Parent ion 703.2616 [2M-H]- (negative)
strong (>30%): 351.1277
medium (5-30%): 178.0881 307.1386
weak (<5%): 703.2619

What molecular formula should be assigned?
C16H18F2N4O3
Which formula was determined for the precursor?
C32H35F4N8O6-
Q: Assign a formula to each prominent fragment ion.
351.1277 C16H17F2N4O3-
Structure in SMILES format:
C(NC(=O)Nc1cnn(C)c1C(F)F)C(C)(C(=O)O)c1ccccc1
Q: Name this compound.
3-({[5-(difluoromethyl)-1-methyl-1H-pyrazol-4-yl]carbamoyl}amino)-2-methyl-2-phenylpropanoic acid
Instrument:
Bruker timsTOF Pro 2
CE:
20 eV
CCS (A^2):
253.9
